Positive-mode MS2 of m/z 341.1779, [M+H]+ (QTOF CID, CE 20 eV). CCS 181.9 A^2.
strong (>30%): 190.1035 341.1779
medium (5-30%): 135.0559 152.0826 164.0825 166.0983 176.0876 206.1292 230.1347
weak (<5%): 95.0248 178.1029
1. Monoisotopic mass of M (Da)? 340.1699
2. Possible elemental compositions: C19H21FN4O (+2.0 ppm), C14H27F2N2O3P (-6.2 ppm), C9H25ClN10S (+9.8 ppm); 44 CHNOPSFCl formulas within 10 ppm
3. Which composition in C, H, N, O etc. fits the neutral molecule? C19H21FN4O
4. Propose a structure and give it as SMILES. CC(C)(CNC(=O)c1ccnn1C1CC1)c1c[nH]c2cc(F)ccc12
